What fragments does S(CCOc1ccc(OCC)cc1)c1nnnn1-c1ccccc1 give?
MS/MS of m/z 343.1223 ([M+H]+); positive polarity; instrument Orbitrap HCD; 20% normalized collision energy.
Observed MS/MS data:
BEGIN PEAKS
109.028;14
117.045;54
119.060;15
137.060;30
140.070;4
141.000;46
149.017;23
150.025;6
151.032;8
165.091;30
169.032;100
177.048;36
197.063;92
205.054;4
300.106;10
343.122;48
END PEAKS
